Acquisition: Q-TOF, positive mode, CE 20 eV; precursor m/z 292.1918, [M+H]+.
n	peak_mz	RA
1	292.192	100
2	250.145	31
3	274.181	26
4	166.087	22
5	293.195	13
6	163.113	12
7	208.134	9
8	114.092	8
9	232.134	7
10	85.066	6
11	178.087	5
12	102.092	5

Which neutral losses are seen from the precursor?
H2O (water) to 274.181, C3H6 (propene) to 250.145
Chemical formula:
C17H25NO3
Write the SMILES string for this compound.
CC(C)c1ccc(OCC(=O)NCC2CCCO2)cc1C
